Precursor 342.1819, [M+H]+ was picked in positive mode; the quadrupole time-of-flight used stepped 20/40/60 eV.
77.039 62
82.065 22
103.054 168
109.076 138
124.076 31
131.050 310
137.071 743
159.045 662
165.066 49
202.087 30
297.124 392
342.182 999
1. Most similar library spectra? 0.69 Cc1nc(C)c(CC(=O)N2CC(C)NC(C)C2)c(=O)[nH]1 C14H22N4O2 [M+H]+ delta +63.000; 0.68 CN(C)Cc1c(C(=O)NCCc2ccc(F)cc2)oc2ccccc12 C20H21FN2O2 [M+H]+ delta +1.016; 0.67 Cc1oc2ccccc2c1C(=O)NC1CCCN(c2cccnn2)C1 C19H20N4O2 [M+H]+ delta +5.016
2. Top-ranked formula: C19H23N3O3
3. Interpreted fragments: 297.124 C17H17N2O3+; 159.045 C10H7O2+; 137.071 C7H9N2O+; 131.050 C9H7O+; 103.054 C8H7+
4. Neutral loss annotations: C2H7N (dimethylamine or ethylamine) to 297.124
5. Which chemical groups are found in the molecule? amide; lactam; tertiary amine; benzene ring; piperidine; furan
6. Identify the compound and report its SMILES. CN(C)Cc1c(C(=O)N2CCCC3C(=O)NCC32)oc2ccccc12
